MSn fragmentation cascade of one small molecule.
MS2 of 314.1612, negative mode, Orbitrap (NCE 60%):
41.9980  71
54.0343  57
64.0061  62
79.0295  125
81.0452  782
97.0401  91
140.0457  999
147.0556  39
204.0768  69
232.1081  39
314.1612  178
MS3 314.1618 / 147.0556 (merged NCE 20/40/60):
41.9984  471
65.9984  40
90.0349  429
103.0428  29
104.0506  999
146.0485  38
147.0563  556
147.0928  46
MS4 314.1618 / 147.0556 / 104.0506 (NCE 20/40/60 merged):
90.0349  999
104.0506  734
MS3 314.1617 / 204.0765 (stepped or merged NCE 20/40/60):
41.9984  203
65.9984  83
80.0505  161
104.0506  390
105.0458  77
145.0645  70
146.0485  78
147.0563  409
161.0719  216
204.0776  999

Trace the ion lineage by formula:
C16H20N5O2-, minus C6H10N2 gives C10H10N3O2-
{"adduct": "[M-H]-", "formula": "C16H21N5O2", "smiles": "Cc1cnn(C2CC3CCC(C2)N3c2cc(=O)n(C)c(=O)[nH]2)c1"}
